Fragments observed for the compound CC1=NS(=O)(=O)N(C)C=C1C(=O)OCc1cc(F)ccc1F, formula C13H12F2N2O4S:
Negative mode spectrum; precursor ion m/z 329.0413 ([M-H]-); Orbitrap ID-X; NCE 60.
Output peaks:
strong (>30%): 63.9619 [O2S-] 77.9648 [NO2S-] 93.0140 [C6H2F-] 113.0202 [C6H3F2-] 123.0195
medium (5-30%): 61.9701 [NOS-] 79.0295 106.0166 108.0324 [C5H4N2O-]
